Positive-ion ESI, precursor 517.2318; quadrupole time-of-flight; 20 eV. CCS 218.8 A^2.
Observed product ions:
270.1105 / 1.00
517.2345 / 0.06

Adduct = [2M+Na]+
Formula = C14H17NO3
Rdbe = 7
